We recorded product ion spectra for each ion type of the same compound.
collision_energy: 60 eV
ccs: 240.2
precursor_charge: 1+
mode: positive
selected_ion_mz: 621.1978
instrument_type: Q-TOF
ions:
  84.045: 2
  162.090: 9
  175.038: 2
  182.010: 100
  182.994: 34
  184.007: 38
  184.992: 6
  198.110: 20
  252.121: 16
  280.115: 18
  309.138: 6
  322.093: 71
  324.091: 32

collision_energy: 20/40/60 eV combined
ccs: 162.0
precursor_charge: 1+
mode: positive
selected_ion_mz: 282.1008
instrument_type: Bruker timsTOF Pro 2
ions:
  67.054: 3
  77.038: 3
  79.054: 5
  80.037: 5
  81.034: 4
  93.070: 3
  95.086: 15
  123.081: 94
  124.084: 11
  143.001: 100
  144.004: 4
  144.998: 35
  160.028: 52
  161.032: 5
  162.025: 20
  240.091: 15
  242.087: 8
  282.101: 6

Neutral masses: 299.1043 from 621.1978 as [2M+Na]+, 299.1041 from 282.1008 as [M+H-H2O]+.
- Which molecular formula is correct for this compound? C13H18ClN3O3
- Annotate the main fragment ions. from the [2M+Na]+ precursor, 182.010 C5H6ClN3NaO+, 162.090 C8H13NNaO+
- Putative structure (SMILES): Cn1cc(Cl)c(C(=O)NC2(CC(=O)O)CCCCC2)n1
- What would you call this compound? 2-[1-(4-chloro-1-methyl-1H-pyrazole-3-amido)cyclohexyl]acetic acid
